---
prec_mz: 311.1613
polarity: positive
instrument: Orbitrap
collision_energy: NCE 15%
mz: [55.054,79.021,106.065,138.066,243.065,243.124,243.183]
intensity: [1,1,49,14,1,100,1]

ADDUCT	[M+H]+
FORMULA	C16H18N6O
SMILES	Cc1cc(NC(=O)Nc2ccc(Cn3ccnc3)cc2)nn1C
